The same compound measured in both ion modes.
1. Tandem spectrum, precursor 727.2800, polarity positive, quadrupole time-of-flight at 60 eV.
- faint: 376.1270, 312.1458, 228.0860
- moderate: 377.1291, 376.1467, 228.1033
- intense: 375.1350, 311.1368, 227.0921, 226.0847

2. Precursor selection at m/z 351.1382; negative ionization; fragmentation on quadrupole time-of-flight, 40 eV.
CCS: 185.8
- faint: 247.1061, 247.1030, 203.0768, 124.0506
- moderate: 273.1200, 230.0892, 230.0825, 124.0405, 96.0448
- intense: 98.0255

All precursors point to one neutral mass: 352.1454 from 727.2800 as [2M+Na]+; 352.1455 from 351.1382 as [M-H]-.
Formula	C17H24N2O4S
Fragments	from the [2M+Na]+ precursor, 375.1350 C17H24N2NaO4S+, 311.1368 C16H20N2NaO3+, 226.0847 C12H13NNaO2+
Smiles	O=S(C)CC(C)NC(=O)C1CC(=O)N(Cc2ccc(OC)cc2)C1
